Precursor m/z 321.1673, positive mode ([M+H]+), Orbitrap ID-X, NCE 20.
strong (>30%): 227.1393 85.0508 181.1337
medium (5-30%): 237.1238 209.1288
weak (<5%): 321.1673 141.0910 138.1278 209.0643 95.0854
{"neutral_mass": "320.1597", "formula": "C14H20N6O3", "smiles": "CCC1CCC2(CC1)NC(=O)N(CC(=O)Nc1ncn[nH]1)C2=O"}
